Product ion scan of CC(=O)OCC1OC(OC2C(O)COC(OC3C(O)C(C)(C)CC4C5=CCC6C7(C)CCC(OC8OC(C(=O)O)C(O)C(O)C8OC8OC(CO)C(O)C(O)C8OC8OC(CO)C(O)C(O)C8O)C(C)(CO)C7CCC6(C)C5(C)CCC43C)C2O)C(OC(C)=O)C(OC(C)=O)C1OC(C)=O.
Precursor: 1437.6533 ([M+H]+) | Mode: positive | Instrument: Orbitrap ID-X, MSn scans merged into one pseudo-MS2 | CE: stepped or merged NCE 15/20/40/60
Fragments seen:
mz = [43.0179, 53.0385, 81.0335, 97.0284, 109.0283, 127.0389, 169.0492, 211.0598, 271.0814, 331.1024, 439.3578, 457.3675]
intensity = [11, 16, 20, 12, 60, 25, 46, 9, 41, 100, 15, 17]
label = ["C2H3O+", "C4H5+", "", "C5H5O2+", "C6H5O2+", "C6H7O3+", "C8H9O4+", "C10H11O5+", "C12H15O7+", "C14H19O9+", "", ""]
